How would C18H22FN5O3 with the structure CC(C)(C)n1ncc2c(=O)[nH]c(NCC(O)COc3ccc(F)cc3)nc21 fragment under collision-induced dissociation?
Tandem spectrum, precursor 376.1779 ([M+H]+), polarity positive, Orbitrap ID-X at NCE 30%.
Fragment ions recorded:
strong (>30%): 320.115 [C14H15FN5O3+] 208.083 [C8H10N5O2+]
medium (5-30%): 198.054 190.072 [C8H8N5O+] 151.055 152.056 [C5H6N5O+] 246.031
